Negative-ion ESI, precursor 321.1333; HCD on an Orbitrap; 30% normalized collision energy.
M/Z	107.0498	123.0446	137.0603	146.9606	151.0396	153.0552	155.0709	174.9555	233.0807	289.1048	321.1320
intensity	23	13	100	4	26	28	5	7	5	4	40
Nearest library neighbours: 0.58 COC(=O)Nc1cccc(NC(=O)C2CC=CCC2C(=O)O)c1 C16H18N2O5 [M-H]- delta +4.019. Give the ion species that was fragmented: [M-H]-. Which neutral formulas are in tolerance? C15H24F2O3S (-2.6 ppm), C17H22O6 (-3.3 ppm), C13H19ClN8 (-4.8 ppm), C13H23F5OS (+5.0 ppm); 18 CHNOPSFCl formulas within 5 ppm. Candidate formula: C17H22O6. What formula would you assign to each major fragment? 153.0552 C8H9O3-, 151.0396 C8H7O3-, 137.0603 C8H9O2-. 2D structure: Oc1cc(C)cc(OC2=C(C)C(=O)C(O)C(C)(OC)C2O)c1C.
